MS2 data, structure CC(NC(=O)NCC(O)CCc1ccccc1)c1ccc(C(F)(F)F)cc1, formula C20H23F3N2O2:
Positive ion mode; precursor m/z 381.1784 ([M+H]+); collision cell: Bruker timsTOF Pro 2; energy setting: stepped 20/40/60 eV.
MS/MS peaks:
{91.0550, 29}
{103.0550, 2}
{105.0705, 11}
{115.0549, 2}
{116.0625, 6} <C9H8+>
{129.0705, 7}
{131.0863, 100}
{133.0454, 6}
{148.1126, 15} <C10H14N+>
{153.0516, 4}
{166.1232, 67} <C10H16NO+>
{173.0578, 4} <C9H8F3+>
{363.1687, 5} <C20H22F3N2O+>
{381.1794, 4} <C20H24F3N2O2+>
